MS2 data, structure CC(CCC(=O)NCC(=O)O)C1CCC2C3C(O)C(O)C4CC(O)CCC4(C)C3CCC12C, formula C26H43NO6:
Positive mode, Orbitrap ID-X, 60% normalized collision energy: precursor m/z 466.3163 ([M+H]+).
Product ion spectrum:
[76.039, 1.00]
[81.070, 0.57]
[93.070, 0.44]
[95.086, 0.54]
[105.070, 0.61]
[107.086, 0.43]
[119.086, 0.48]
[131.085, 0.43]
[133.101, 0.44]
[145.101, 0.38]
[147.117, 0.41]
[159.117, 0.70]
